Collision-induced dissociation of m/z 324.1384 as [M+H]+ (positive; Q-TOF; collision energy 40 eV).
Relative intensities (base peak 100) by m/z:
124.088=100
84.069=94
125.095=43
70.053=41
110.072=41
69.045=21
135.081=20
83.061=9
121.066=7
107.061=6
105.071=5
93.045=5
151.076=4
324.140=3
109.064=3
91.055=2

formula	C15H21N3O3S
smiles	CCc1nn(C)cc1NS(=O)(=O)c1cc(C)c(OC)cc1C
